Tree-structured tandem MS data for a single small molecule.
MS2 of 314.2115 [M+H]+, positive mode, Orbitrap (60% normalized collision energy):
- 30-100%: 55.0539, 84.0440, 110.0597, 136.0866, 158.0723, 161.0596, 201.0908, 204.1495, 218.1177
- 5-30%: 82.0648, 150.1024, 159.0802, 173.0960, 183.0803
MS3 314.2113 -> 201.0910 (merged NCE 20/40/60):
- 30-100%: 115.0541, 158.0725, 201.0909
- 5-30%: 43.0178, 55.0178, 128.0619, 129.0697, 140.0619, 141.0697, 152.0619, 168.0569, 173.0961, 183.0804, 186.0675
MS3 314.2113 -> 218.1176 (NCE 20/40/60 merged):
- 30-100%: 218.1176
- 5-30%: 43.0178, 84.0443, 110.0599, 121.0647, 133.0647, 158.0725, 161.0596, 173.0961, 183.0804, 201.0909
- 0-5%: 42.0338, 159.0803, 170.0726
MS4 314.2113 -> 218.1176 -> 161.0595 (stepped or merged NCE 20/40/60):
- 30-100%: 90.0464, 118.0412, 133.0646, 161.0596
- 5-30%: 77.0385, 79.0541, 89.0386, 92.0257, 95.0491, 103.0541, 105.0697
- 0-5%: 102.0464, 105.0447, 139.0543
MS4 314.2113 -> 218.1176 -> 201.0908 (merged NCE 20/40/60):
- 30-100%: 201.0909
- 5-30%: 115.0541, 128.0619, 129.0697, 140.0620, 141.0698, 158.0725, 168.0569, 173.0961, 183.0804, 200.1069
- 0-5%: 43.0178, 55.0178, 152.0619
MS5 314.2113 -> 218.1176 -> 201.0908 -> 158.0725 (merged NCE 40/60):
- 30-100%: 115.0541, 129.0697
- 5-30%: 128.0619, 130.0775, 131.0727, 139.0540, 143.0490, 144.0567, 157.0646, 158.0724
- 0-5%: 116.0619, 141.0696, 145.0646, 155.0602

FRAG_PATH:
C20H28NO2+ -(C7H15N)-> C13H13O2+
C20H28NO2+ -(C7H12)-> C13H16NO2+ -(C3H7N)-> C10H9O2+
C20H28NO2+ -(C7H12)-> C13H16NO2+ -(H3N)-> C13H13O2+ -(C2H3O)-> C11H10O+
FORMULA	C20H27NO2
SMILES	COc1ccc(C2CC(=O)C=C(NC3CCCCCC3)C2)cc1
NAME	3-(cycloheptylamino)-5-(4-methoxyphenyl)cyclohex-2-en-1-one
